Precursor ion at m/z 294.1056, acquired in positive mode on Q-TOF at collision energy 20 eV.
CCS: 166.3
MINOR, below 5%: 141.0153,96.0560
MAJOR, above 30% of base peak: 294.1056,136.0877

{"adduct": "[M+H]+", "formula": "C14H13F2N3O2", "smiles": "Fc1cc(F)cc(C(=O)OCc2nnc(C)n2C2CC2)c1"}
